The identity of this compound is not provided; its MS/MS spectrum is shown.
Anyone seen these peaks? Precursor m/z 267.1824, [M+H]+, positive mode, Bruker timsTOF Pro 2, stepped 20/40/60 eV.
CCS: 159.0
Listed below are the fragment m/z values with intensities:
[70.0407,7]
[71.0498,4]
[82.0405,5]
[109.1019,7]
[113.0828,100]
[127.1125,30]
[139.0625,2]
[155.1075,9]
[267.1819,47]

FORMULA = C13H22N4O2
GROUPS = amide
SMILES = CC(C)C1OCCCC1C(=O)N(C)Cc1nnc[nH]1
NAME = N-methyl-2-(propan-2-yl)-N-[(4H-1,2,4-triazol-3-yl)methyl]oxane-3-carboxamide
